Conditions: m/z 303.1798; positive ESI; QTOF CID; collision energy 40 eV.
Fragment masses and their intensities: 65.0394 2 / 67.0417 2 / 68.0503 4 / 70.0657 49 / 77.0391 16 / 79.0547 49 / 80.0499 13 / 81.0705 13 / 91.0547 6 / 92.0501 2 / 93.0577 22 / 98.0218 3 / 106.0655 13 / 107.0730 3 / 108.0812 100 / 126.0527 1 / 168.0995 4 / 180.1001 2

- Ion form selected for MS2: [M+H]+
- Elemental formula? C14H21F3N4
- Tentative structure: FC(F)(F)C1CCCCCN1Cc1cn(C2CCC2)nn1
